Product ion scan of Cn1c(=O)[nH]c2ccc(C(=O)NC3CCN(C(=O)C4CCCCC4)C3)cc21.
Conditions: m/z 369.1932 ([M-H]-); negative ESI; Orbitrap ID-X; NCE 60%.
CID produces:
147.0558 ... 100 C8H7N2O-
132.0324 ... 25 C7H4N2O-
172.0510 ... 14 C9H6N3O-
190.0614 ... 7 C9H8N3O2-
369.1928 ... 4 C20H25N4O3-
200.0821 ... 3 C11H10N3O-
216.0770 ... 2 C11H10N3O2-
